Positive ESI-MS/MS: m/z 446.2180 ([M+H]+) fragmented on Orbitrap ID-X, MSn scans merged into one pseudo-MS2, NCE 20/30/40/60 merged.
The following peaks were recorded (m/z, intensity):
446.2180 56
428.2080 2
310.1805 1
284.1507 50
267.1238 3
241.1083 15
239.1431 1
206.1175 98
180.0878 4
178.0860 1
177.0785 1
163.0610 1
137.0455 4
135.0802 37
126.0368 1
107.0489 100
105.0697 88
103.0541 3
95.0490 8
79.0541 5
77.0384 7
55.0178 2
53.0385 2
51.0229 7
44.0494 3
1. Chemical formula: C25H27N5O3
2. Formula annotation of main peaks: 206.1175 C12H16NO2+; 107.0489 C7H7O+; 105.0697 C8H9+
3. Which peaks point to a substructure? 107.0489 = hydroxybenzyl; 77.0384 = phenyl
4. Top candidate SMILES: CCOc1ccc(CC(=O)NCCn2ncc3c(=O)n(Cc4ccccc4C)cnc32)cc1
